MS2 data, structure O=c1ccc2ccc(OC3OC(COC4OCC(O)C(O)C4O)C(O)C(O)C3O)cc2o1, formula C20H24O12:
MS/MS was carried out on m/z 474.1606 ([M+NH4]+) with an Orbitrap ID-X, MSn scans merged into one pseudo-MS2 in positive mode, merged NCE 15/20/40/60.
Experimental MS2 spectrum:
65.0386 2
77.0385 5 C6H5+
79.0542 2
91.0542 11
95.0491 5
107.0491 25
119.0492 15 C8H7O+
163.0391 100 C9H7O3+
325.0920 68 C15H17O8+
